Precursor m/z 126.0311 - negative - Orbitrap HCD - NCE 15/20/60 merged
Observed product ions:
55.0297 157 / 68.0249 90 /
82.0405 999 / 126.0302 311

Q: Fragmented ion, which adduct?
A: [M-H]-
Q: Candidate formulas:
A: C4H5N3O2 (+1.6 ppm)
Q: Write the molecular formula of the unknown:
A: C4H5N3O2
Q: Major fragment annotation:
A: 82.0405 C3H4N3-, 68.0249 C2H2N3-
Q: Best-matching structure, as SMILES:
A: O=C(O)Cn1cncn1
Q: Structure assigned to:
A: Azole-TP 1,2,4 triazole acetic acid
